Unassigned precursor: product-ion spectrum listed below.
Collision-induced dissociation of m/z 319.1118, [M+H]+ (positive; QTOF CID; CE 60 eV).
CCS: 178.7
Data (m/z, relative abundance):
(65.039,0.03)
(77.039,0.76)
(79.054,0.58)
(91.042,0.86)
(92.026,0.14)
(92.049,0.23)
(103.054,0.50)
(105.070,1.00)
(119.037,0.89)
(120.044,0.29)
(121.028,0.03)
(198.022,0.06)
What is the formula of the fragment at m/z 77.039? C6H5+. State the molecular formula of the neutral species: C16H18N2O3S. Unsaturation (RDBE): 9. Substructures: amide, aniline nitrogen, sulfonamide, benzene ring. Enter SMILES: CS(=O)(=O)Nc1ccc(C(=O)NCCc2ccccc2)cc1.
